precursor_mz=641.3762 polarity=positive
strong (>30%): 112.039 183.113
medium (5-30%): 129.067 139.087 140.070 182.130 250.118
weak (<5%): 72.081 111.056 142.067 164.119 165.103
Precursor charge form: [2M+H]+
What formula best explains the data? C16H24N4O3
Fragment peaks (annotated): 183.113 C9H15N2O2+, 139.087 C7H11N2O+, 112.039 C5H6NO2+
Canonical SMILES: C1(CNC(=O)CC(=O)N2CCOCC2c2c(C)n[nH]c2C)CC1
Instrument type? Bruker timsTOF Pro 2
CE: 60 eV
Collision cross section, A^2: 250.5
